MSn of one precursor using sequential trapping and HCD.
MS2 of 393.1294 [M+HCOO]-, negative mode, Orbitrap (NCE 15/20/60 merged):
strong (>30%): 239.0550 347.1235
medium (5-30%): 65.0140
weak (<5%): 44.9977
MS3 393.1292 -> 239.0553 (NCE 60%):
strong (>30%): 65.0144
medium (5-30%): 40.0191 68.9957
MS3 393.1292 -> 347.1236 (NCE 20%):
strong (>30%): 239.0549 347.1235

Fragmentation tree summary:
C17H16F3N6O2- -(C7H10N2O2)-> C10H6F3N4-
C17H16F3N6O2- -(CH2O2)-> C16H14F3N6-
- Give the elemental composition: C16H15F3N6
- Give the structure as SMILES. Cc1c(CNc2cc(C(F)(F)F)nc(-c3cccnc3)n2)cnn1C
